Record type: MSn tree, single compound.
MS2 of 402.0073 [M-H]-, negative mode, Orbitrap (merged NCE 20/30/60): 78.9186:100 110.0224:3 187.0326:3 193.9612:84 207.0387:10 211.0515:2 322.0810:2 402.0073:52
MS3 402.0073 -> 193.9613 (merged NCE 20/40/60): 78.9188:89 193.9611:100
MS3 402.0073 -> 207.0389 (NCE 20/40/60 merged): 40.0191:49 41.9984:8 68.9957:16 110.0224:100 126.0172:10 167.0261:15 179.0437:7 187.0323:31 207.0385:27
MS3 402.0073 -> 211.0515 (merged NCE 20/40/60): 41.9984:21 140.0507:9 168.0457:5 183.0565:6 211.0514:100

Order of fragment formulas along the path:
C15H12BrF3N3O2- -(C7H7F3N2O2)-> C8H5BrN-
C15H12BrF3N3O2- -(C8H6BrN)-> C7H6F3N2O2-
C15H12BrF3N3O2- -(C3H5BrF3N)-> C12H7N2O2-
formula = C15H13BrF3N3O2
smiles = c1ccc2[nH]c(C(=O)NC3CCN(CC(F)(F)F)C3=O)c(Br)c2c1
name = 3-bromo-N-[2-oxo-1-(2,2,2-trifluoroethyl)pyrrolidin-3-yl]-1H-indole-2-carboxamide
